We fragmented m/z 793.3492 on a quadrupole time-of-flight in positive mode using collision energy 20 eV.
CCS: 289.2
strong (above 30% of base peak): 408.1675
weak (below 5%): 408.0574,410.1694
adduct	[2M+Na]+
neutral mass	385.1790
formula	C24H23N3O2
precursor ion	C48H46N6NaO4+
fragments	408.1675 C24H23N3NaO2+
